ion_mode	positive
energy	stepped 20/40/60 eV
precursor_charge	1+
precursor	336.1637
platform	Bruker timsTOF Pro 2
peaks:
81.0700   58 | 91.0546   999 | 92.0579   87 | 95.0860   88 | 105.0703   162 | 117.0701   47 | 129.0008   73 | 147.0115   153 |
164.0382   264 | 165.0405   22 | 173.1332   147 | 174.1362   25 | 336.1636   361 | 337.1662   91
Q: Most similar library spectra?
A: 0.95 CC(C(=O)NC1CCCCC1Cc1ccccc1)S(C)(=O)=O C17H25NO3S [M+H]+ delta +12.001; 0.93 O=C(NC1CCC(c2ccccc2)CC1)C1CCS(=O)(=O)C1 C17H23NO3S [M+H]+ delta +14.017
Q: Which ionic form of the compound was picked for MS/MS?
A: [M+H]+
Q: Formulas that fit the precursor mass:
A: C18H25NO3S (+2.7 ppm), C11H19F6N5 (+5.8 ppm), C15H23F2NO5 (+6.0 ppm); 34 CHNOPSFCl formulas within 10 ppm
Q: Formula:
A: C18H25NO3S
Q: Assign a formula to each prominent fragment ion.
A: 173.1332 C13H17+, 164.0382 C5H10NO3S+, 147.0115 C5H7O3S+, 105.0703 C8H9+, 91.0546 C7H7+
Q: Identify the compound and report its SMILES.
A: O=C(NC1CCCCC1Cc1ccccc1)C1CCS(=O)(=O)C1
Q: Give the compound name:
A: N-(2-benzylcyclohexyl)-1,1-dioxo-1lambda6-thiolane-3-carboxamide
